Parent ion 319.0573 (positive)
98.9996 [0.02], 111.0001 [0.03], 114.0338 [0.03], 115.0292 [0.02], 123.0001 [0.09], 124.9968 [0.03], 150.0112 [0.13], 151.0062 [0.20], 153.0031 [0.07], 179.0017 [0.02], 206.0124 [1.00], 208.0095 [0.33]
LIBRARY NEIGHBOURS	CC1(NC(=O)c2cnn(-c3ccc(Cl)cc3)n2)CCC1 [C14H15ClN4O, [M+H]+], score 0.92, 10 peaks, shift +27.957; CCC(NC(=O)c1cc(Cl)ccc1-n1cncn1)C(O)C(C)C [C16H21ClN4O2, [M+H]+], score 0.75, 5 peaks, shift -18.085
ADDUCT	[M+H]+
FORMULA	C12H10ClF3N4O
GROUPS	amide; benzene ring; trifluoromethyl; aryl chloride
SMILES	CN(CC(F)(F)F)C(=O)c1cnn(-c2cccc(Cl)c2)n1
INSTRUMENT	Bruker timsTOF Pro 2
COLLISION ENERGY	40 eV
CCS	165.9
